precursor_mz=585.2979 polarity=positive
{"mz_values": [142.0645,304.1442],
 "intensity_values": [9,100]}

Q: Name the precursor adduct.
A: [2M+Na]+
Q: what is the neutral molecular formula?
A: C14H20FN3O2
Q: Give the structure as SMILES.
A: CC(CNC(=O)N1CC(F)CC1CO)c1ccccn1
Q: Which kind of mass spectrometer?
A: Bruker timsTOF Pro 2
Q: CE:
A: stepped 20/40/60 eV
Q: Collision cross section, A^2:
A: 231.9
